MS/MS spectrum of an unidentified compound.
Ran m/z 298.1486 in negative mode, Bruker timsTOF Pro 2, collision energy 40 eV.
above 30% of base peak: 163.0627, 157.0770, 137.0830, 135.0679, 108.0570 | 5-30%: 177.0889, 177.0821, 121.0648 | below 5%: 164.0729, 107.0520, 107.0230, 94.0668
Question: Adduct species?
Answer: [M-H]-
Question: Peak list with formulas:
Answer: 163.0627 C7H7N4O-; 137.0830 C6H9N4-; 135.0679 C6H7N4-; 108.0570 C5H6N3-
Question: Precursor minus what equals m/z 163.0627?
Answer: C6H11F2N
Question: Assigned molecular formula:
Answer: C13H19F2N5O
Question: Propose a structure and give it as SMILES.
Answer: CC1CN(C(=O)NCc2nc(C3CC3)n[nH]2)CCC1(F)F
